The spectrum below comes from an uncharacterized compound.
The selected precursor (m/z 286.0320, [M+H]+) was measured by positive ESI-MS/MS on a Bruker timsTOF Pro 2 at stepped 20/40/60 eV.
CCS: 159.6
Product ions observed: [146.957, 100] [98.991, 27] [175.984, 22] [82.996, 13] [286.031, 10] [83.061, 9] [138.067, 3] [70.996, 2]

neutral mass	285.0242
precursor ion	C10H12N3O3S2+
fragments	175.984 C5H6NO2S2+; 146.957 C4H3O2S2+; 82.996 C4H3S+
formula	C10H11N3O3S2
rdbe	7
groups	sulfonamide, thiophene
smiles	O=S(=O)(NCc1nc(C2CC2)no1)c1cccs1
